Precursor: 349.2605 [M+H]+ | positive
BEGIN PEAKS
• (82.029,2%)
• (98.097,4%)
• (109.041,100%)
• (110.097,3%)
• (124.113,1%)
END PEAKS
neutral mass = 348.2525
candidate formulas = C16H33FN4O3 (-1.3 ppm), C19H32N4O2 (+2.0 ppm), C18H36O6 (+5.8 ppm), C17H31F3N4 (+9.0 ppm), C24H32N2 (-9.5 ppm); 15 CHNOPSFCl formulas within 10 ppm
formula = C19H32N4O2
fragments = 109.041 C5H5N2O+; 98.097 C6H12N+
smiles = Cn1cc(C(=O)NCC2CCN(CC(O)C3CCCCC3)CC2)cn1
instrument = Bruker timsTOF Pro 2
collision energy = 60 eV
ccs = 192.3
